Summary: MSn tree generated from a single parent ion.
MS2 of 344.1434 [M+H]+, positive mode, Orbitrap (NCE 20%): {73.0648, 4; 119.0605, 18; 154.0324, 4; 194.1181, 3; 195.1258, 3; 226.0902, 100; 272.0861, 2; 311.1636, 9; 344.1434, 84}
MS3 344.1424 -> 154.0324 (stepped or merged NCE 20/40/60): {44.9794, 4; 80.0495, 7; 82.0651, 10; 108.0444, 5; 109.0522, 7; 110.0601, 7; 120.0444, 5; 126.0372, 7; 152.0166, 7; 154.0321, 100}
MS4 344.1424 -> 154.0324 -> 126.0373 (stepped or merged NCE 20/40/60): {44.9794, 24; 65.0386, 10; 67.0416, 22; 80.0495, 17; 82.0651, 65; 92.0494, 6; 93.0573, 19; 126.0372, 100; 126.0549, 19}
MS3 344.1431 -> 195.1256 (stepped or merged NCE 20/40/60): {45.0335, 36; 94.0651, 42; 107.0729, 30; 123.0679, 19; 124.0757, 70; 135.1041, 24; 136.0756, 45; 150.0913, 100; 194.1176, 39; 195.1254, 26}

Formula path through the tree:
C18H22N3O2S+ -(C11H14N2O)-> C7H8NOS+ -(CO)-> C6H8NS+
C18H22N3O2S+ -(C7H5N2S)-> C11H17NO2+
Elemental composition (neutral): C18H21N3O2S
Write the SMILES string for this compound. COCCCOc1ccnc(CSc2nc3ccccc3[nH]2)c1C
